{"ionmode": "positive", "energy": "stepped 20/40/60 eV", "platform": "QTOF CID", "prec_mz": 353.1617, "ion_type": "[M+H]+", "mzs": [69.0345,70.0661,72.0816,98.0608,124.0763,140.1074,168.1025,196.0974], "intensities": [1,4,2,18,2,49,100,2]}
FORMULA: C19H20N4O3
GROUPS: amide; benzene ring; indole; pyrrolidine
SMILES: N1(C(=O)C2CCC(c3nc(-c4cc5ccccc5[nH]4)no3)O2)CCCC1
